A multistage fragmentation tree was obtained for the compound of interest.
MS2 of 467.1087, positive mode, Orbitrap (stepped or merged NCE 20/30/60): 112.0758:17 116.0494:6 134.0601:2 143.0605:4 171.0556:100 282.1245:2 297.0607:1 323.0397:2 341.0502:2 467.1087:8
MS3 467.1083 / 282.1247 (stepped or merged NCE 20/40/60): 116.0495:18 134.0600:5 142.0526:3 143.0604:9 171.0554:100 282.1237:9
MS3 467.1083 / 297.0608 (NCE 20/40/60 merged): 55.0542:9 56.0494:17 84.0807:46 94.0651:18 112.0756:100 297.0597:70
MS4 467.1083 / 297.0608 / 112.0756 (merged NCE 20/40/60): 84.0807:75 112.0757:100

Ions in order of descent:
C23H24BrN4O2+, minus C7H8BrN gives C16H16N3O2+
C23H24BrN4O2+, minus C10H6N2O gives C13H18BrN2O+, minus C7H8BrN gives C6H10NO+
Question: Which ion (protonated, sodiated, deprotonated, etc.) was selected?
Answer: [M+H]+
Question: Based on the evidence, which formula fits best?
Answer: C23H23BrN4O2
Question: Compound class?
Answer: Piperidines / N-acylpiperidines
Question: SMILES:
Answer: Cc1cc(Br)ccc1NC(=O)C1CCN(C(=O)c2cccn2-c2cccnc2)CC1
Question: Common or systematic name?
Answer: N-(4-BROMO-2-METHYLPHENYL)-1-[1-(PYRIDIN-3-YL)-1H-PYRROLE-2-CARBONYL]PIPERIDINE-4-CARBOXAMIDE
